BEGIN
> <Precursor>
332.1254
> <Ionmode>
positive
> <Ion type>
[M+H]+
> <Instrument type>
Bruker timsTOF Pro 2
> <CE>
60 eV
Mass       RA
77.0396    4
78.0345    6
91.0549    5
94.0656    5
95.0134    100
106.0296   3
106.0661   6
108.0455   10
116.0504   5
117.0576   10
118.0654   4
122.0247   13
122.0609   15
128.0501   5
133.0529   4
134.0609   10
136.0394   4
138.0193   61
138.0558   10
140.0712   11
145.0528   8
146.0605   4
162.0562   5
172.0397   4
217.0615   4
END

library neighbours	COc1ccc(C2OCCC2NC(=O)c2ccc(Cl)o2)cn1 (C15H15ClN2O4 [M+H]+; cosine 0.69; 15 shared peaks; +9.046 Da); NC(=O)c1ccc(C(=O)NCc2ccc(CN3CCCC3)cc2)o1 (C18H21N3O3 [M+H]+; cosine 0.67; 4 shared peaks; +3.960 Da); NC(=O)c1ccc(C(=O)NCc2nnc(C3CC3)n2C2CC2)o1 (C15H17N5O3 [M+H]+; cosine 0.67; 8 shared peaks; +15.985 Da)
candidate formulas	C9H23ClN5O4P (+1.5 ppm), C16H17N3O5 (+3.9 ppm), C8H20Cl2FN9 (-6.5 ppm), C9H20ClF2N7S (+7.2 ppm), C13H18F5NO3 (-7.7 ppm); 55 CHNOPSFCl formulas within 10 ppm
formula	C16H17N3O5
groups	amide; methoxy; pyridine; furan
smiles	COc1ccc(C2OCCC2NC(=O)c2ccc(C(N)=O)o2)cn1
